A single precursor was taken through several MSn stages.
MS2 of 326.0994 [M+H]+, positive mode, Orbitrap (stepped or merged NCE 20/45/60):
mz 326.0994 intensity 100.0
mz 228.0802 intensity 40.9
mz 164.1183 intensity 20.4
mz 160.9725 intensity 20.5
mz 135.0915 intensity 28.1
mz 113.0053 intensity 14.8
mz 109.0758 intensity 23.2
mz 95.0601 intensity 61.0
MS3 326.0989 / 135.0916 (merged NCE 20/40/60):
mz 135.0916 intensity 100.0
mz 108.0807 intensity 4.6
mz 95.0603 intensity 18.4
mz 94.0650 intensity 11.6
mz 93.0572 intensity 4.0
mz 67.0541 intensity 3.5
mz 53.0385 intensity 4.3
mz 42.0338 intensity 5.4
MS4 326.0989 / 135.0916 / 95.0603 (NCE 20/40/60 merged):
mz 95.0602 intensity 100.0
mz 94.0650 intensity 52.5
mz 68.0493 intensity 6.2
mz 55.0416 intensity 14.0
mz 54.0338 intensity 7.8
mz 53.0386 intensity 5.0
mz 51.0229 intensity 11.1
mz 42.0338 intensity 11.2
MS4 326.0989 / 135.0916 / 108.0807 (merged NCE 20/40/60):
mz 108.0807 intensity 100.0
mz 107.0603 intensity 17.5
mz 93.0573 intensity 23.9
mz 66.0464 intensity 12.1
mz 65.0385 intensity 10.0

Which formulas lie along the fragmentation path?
C14H20N3O2S2+, minus C6H9NO2S2 gives C8H11N2+, minus C3H4 gives C5H7N2+
C14H20N3O2S2+, minus C6H9NO2S2 gives C8H11N2+, minus CHN gives C7H10N+
Question: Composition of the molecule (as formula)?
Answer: C14H19N3O2S2
Question: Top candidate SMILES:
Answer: S(=O)(=O)(c1ccc(C)s1)N1CCCC(c2ccn(C)n2)C1
